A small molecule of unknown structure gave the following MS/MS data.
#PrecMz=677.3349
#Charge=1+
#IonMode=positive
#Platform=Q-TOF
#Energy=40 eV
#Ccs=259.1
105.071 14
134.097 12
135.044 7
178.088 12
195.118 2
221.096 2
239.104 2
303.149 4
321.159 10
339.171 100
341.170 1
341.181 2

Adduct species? [2M+H]+
So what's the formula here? C20H22N2O3
Functional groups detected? carboxylic acid, lactam, secondary amine, benzene ring
Compound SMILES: Cc1ccc(CN2CCC(NCc3ccc(C(=O)O)cc3)C2=O)cc1
